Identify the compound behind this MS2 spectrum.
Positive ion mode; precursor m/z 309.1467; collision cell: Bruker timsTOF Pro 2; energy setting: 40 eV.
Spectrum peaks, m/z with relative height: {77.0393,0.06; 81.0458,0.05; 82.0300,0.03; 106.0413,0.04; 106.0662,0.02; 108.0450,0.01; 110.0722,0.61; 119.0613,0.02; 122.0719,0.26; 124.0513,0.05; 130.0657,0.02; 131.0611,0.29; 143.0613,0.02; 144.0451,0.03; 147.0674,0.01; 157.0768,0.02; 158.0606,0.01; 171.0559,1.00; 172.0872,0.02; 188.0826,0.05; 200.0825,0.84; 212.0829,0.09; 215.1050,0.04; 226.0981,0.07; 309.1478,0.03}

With [M+H-H2O]+ as the ion type, we get M = 309.1467 + 17.0033 = 326.1500.
My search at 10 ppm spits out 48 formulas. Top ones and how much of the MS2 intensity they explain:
C13H19FN6O3 -0.9 ppm, 96%
C14H23N4O3P -2.4 ppm, 95%
C16H18N6O2 +2.7 ppm, 100%
C11H18F4N6O +6.6 ppm, 85%
C13H22N6O2S -7.7 ppm, 96%
C16H18N6O2 (+2.7 ppm, RDBE 11) gives the best fit to the product ions.
With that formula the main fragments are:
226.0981 C13H12N3O+, loss of C3H5N3
212.0829 C12H10N3O+, loss of C4H7N3
200.0825 C11H10N3O+, loss of C5H7N3
188.0826 C10H10N3O+, loss of C6H7N3
171.0559 C10H7N2O+, loss of C6H10N4
131.0611 C8H7N2+, loss of C8H10N4O
122.0719 C6H8N3+, loss of C10H9N3O
110.0722 C5H8N3+, loss of C11H9N3O
77.0393 C6H5+, loss of C10H12N6O; phenyl
Structural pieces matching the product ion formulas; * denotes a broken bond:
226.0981 *C1CN(C(=O)Cn2cc3ccccc3n2)CC1*
200.0825 *CN(C*)C(=O)Cn1cc2ccccc2n1
131.0611 *Cn1cc2ccccc2n1
Spectrum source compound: COC1CN(C(=O)Cn2cc3ccccc3n2)CC1c1c[nH]nn1, C16H18N6O2.
